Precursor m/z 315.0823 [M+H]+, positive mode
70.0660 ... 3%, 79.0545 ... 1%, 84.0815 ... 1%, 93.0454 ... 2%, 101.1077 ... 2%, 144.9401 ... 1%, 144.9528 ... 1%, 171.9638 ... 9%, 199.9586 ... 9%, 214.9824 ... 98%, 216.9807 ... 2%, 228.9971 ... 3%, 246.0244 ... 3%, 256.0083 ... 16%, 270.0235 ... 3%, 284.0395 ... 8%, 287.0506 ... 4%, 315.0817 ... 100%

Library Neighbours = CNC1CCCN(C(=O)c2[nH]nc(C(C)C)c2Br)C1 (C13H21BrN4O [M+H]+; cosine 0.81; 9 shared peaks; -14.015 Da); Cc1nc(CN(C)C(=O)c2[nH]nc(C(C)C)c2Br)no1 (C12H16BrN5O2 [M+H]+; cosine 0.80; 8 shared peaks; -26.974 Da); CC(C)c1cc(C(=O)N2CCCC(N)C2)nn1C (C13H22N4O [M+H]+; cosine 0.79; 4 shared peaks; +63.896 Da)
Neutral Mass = 314.0742
Formula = C12H19BrN4O
Precursor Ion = C12H20BrN4O+
Groups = amide; secondary amine; pyrrolidine; pyrazole; aryl bromide
Smiles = CC(C)c1n[nH]c(C(=O)N(C)C2CCNC2)c1Br
Instrument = Bruker timsTOF Pro 2
Collision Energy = stepped 20/40/60 eV
